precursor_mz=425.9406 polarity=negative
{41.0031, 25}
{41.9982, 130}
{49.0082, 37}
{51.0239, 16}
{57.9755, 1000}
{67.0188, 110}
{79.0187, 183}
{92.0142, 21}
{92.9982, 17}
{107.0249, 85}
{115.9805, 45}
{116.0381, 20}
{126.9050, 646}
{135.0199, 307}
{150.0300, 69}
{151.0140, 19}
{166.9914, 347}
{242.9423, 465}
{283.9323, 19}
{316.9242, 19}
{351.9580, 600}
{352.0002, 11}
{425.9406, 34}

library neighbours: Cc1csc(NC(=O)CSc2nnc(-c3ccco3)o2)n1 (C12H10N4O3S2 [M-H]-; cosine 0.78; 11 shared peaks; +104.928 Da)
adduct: [M-H]-
formula: C14H10IN3O3S
precursor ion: C14H9IN3O3S-
smiles: O=C(CSc1nnc(-c2ccco2)o1)Nc1ccc(I)cc1
instrument: Orbitrap ID-X, MSn scans merged into one pseudo-MS2
collision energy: merged NCE 20/30/40/60
